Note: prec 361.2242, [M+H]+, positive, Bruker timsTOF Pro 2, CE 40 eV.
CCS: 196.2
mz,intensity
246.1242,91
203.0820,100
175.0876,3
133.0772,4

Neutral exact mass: 360.2161. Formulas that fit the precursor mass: C19H28N4O3 (+2.2 ppm), C18H32O7 (+5.9 ppm), C16H29F5N2O (-8.6 ppm), C24H28N2O (-9.0 ppm); 29 CHNOPSFCl formulas within 10 ppm. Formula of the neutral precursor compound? C19H28N4O3. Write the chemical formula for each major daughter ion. 246.1242 C13H16N3O2+; 203.0820 C11H11N2O2+; 133.0772 C8H9N2+. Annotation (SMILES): CN1CCC(=O)Nc2cc(C(=O)NCCN3CCOC(C)(C)C3)ccc21.
